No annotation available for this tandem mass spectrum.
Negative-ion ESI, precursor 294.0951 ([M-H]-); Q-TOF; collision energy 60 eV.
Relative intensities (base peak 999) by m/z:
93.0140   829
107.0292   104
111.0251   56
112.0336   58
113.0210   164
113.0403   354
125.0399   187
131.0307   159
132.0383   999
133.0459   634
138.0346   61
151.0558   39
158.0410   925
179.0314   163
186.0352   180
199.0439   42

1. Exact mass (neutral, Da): 295.1020
2. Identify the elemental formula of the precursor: C15H14F2NO3-
3. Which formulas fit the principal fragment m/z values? 179.0314 C10H5F2O-, 133.0459 C9H6F-, 132.0383 C9H5F-, 113.0210 C6H3F2-, 93.0140 C6H2F-
4. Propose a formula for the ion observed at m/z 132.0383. C9H5F-
5. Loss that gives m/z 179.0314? C5H9NO2
6. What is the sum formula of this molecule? C15H15F2NO3
7. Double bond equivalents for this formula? 8
8. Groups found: carboxylic acid; amide; benzene ring; aryl fluoride
9. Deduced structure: O=C(O)CN(C(=O)C1CC1c1ccc(F)cc1F)C1CC1
